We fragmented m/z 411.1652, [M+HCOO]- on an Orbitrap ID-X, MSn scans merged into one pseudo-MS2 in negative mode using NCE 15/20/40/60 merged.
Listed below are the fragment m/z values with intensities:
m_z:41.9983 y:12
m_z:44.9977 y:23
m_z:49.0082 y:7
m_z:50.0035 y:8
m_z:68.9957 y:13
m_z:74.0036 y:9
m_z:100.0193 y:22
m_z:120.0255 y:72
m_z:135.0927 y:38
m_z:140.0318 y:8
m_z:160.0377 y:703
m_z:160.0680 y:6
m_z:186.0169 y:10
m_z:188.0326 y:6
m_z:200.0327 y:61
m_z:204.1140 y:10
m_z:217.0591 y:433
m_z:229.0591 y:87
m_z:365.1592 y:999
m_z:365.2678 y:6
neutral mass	366.1667
neutral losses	CH2O2 (formic acid from the adduct) to 365.1592
formula	C18H21F3N4O
smiles	Cn1nccc1C1CCCN(CC(=O)Nc2cccc(C(F)(F)F)c2)C1
